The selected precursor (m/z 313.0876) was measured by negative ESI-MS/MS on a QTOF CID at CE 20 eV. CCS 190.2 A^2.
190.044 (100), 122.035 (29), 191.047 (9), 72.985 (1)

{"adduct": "[M-H]-", "formula": "C14H14N6OS", "fragments": "190.044 C9H8N3S-, 122.035 C5H4N3O-", "name": "1-(5-benzyl-1,3,4-thiadiazol-2-yl)-3-[(1H-pyrazol-3-yl)methyl]urea", "smiles": "O=C(NCc1cc[nH]n1)Nc1nnc(Cc2ccccc2)s1"}
